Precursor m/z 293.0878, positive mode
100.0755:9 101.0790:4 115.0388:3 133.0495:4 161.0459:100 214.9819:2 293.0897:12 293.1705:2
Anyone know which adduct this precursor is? [M+H]+
Molecular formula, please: C12H12N4O5
Which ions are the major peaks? 161.0459 C7H5N4O+, 133.0495 C5H9O4+
Class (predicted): Nucleosides, nucleotides, and analogues > Pyrrolopyrimidine nucleosides and nucleotides
Which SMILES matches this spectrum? N#Cc1cn(C2OC(CO)C(O)C2O)c2nc[nH]c(=O)c12
Compound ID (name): Jaspamycin
MS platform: Orbitrap ID-X
Which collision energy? 15% (normalized)
